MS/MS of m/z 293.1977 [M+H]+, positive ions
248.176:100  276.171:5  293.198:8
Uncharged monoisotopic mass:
292.1899
Which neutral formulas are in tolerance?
C15H24N4O2 (+1.7 ppm), C12H25FN4O3 (-2.2 ppm), C10H25ClN8 (+4.6 ppm); 10 CHNOPSFCl formulas within 10 ppm
What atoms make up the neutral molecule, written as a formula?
C15H24N4O2
Q: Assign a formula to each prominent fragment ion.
276.171 C15H22N3O2+, 248.176 C14H22N3O+
Which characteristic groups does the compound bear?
amide; pyridine
Identify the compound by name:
2-{[4-(dimethylamino)pyridin-2-yl]formamido}-2-ethyl-3-methylbutanamide
Compound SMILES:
CCC(NC(=O)c1cc(N(C)C)ccn1)(C(N)=O)C(C)C
Which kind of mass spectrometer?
Bruker timsTOF Pro 2
Which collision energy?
20 eV
Collision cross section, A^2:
171.8
